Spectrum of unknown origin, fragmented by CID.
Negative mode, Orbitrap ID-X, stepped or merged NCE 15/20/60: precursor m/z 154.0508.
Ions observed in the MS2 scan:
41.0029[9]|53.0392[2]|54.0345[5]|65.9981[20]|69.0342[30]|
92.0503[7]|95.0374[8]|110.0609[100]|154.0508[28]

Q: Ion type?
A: [M-H]-
Q: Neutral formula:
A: C7H9NO3
Q: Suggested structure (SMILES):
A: CCc1onc(C)c1C(=O)O
